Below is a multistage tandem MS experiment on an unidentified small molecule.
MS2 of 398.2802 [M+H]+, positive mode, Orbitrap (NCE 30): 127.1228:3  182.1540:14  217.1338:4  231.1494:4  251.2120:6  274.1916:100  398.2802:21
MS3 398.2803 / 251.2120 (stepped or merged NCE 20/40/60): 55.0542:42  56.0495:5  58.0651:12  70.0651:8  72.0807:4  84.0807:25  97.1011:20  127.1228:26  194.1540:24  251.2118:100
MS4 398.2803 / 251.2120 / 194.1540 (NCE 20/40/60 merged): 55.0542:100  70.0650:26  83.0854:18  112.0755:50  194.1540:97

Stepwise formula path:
C24H36N3O2+, minus C9H9NO gives C15H27N2O+, minus C3H7N gives C12H20NO+
formula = C24H35N3O2
smiles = C1CCCC(CC(=O)N2CCCN(C3CCN(Cc4ccccc4)C3=O)CC2)C1
